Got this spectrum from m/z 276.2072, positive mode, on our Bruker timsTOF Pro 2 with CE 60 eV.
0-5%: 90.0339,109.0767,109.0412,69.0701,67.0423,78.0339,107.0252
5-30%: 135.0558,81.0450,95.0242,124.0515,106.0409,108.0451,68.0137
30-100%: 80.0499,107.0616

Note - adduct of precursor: [M+H]+. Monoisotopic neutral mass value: 275.1998. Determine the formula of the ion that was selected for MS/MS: C16H26N3O+. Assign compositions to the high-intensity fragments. 135.0558 C7H7N2O+; 107.0616 C6H7N2+; 80.0499 C5H6N+. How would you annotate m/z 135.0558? C7H7N2O+. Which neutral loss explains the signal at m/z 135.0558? C9H19N. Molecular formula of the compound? C16H25N3O. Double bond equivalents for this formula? 6. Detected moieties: amide; pyrazole. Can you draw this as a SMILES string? C(CCC)C1CCCC1NC(=O)c1c[nH]nc1C1CC1.
